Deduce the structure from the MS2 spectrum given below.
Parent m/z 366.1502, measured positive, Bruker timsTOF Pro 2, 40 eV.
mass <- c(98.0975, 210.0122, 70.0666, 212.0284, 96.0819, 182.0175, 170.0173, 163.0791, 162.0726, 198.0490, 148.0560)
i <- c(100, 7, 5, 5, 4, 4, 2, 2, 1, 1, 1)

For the [M+H]+ case the neutral comes to 366.1502 - 1.0073 = 365.1429 Da.
formula_candidates=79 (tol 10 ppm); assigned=C17H21ClFN5O; error=+2.9 ppm; rdbe=9
Main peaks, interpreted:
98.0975 C6H12N+, loss of C11H10ClFN4O
96.0819 C6H10N+, loss of C11H12ClFN4O
70.0666 C4H8N+, loss of C13H14ClFN4O
Annotation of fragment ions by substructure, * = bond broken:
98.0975 *C1CCCN(C)C1
96.0819 *C1CCCN(C)C1
Match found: C17H21ClFN5O / Cc1c(C(=O)N(C)C2CCCN(C)C2)nnn1-c1ccc(F)c(Cl)c1
